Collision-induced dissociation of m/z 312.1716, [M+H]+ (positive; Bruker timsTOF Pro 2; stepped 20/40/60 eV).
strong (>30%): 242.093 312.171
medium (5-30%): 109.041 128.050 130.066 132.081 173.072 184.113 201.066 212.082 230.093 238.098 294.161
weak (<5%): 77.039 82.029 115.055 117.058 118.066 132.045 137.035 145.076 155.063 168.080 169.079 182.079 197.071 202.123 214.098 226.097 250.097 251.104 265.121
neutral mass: 311.1634
precursor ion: C18H22N3O2+
fragments: 294.161 C18H20N3O+; 242.093 C13H12N3O2+; 230.093 C12H12N3O2+
formula: C18H21N3O2
rdbe: 10
smiles: CCCC1CCc2ccccc2N1C(=O)c1cc(OC)ncn1
